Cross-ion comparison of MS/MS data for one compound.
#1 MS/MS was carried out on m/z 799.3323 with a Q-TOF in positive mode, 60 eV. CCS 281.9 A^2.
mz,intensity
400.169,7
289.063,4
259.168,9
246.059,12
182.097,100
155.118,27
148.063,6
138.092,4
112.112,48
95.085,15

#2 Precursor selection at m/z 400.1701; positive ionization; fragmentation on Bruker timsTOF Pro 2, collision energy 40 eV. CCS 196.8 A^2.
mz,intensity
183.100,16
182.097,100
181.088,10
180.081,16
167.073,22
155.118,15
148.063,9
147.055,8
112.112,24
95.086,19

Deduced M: 399.1625 from 799.3323 as [2M+H]+; 399.1628 from 400.1701 as [M+H]+.
What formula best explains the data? C21H25N3O3S. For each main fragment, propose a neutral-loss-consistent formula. from the [2M+H]+ precursor, 400.169 C21H26N3O3S+; 246.059 C13H12NO2S+; 155.118 C8H15N2O+; 112.112 C7H14N+; 95.085 C7H11+. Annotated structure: c1cccc(S(=O)(=O)Nc2ccccc2CNC(=O)N2CC(CC3CC3)C2)c1.
